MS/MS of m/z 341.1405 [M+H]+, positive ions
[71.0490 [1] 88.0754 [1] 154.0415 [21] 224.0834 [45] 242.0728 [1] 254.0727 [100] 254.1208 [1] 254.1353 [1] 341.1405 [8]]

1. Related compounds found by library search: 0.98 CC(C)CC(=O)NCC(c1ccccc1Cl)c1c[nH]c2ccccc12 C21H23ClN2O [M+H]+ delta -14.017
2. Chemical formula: C20H21ClN2O
3. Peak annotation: 254.0727 C16H13ClN+; 224.0834 C12H15ClNO+; 154.0415 C8H9ClN+
4. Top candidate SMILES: CC(C)C(=O)NCC(c1ccccc1Cl)c1c[nH]c2ccccc12
5. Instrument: Orbitrap ID-X
6. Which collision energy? NCE 15%
